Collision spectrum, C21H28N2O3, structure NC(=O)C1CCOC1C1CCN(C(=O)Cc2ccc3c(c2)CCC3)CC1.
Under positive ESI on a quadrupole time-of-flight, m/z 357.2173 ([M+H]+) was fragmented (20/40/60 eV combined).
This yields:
91.0545 [11.4] [C7H7+] 96.0810 [3.1] [C6H10N+] 107.0860 [2.5] [C8H11+] 109.1019 [2.2] [C8H13+] 110.0967 [3.1] [C7H12N+] 115.0546 [2.7] [C9H7+] 116.0625 [5.3] [C9H8+] 119.0856 [2.5] [C9H11+] 129.0701 [2.9] [C10H9+] 131.0860 [55.0] [C10H11+] 137.0965 [3.3] [C9H13O+] 152.1073 [4.6] [C9H14NO+] 153.0916 [3.6] [C9H13O2+] 164.1076 [3.5] [C10H14NO+] 170.1181 [4.1] [C9H16NO2+] 182.1181 [31.2] [C10H16NO2+] 199.1445 [51.1] [C10H19N2O2+] 357.2182 [100.0] [C21H29N2O3+]
CCS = 193.6
